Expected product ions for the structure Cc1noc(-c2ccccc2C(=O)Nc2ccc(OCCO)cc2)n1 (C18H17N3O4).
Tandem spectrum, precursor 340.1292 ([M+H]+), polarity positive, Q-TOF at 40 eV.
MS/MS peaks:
mz: 90.035, int: 6 [C6H4N+] / mz: 102.035, int: 17 [C7H4N+] / mz: 130.029, int: 100 [C8H4NO+] / mz: 131.061, int: 6 [C8H7N2+] / mz: 159.056, int: 2 [C9H7N2O+] / mz: 165.055, int: 7 [C9H9O3+] / mz: 187.051, int: 79 [C10H7N2O2+]
